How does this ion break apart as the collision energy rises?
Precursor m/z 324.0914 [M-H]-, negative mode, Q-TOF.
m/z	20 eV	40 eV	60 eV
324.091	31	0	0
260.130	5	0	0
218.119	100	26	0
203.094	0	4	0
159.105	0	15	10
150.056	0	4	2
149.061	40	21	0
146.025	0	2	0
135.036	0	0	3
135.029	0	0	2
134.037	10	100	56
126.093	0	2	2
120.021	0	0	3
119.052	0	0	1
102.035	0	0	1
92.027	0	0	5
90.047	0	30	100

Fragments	134.037 C8H6O2-, 90.047 C7H6-
Formula	C15H19NO5S
Smiles	COC(=O)c1ccc(S(=O)(=O)CC(=O)NC2CCCC2)cc1
